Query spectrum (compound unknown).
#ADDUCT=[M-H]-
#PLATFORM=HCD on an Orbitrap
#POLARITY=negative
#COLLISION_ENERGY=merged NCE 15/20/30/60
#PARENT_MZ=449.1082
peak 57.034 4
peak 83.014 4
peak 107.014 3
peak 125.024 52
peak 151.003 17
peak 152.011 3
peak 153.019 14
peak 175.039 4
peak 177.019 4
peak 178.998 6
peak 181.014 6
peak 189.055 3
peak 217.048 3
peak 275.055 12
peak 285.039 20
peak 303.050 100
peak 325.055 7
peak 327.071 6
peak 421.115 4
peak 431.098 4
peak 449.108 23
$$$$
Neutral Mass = 450.1162
Fragments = 303.050 C15H11O7-; 285.039 C15H9O6-; 125.024 C6H5O3-
Neutral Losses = C6H10O4 (an anhydro-deoxyhexose) to 303.050
Formula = C21H22O11
Class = Flavonoids / Flavonoid glycosides
Groups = ketone, phenol, alcohol, glycoside, benzene ring
Name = Taxifolin 7-O-rhamnoside
Smiles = CC1OC(Oc2cc(O)c3c(c2)OC(c2ccc(O)c(O)c2)C(O)C3=O)C(O)C(O)C1O
